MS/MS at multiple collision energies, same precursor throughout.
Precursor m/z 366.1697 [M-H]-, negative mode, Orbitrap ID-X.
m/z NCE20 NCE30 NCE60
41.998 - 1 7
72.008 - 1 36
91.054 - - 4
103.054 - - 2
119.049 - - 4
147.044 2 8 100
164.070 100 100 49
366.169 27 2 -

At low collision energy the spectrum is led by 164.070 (C9H10NO2-); at high energy, 147.044 (C9H7O2-) takes over.
Question: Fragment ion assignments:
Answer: 164.070 C9H10NO2-, 147.044 C9H7O2-, 72.008 C2H2NO2-
Question: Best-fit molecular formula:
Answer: C22H25NO4
Question: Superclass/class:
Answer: Organic acids and derivatives / Carboxylic acids and derivatives
Question: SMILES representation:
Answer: CC1(C)CCc2cc(CC(=O)NC(Cc3ccccc3)C(=O)O)ccc2O1
